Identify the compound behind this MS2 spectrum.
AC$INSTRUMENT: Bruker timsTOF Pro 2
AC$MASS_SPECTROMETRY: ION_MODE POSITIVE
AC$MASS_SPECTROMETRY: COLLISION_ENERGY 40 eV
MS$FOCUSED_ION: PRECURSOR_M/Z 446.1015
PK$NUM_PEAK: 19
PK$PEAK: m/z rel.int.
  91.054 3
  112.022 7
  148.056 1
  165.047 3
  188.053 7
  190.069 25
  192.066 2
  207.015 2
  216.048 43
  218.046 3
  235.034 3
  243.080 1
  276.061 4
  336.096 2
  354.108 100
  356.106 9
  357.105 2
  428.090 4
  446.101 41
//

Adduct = [M+H]+
Neutral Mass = 445.0930
Fragments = 354.108 C19H17FN3OS+, 216.048 C12H10NOS+, 190.069 C11H12NS+, 188.053 C11H10NS+, 112.022 C5H6NS+
Formula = C21H20FN3O3S2
Smiles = Cc1nc(Cc2ccccc2)sc1C(=O)Nc1ccc(F)c(N2CCCS2(=O)=O)c1
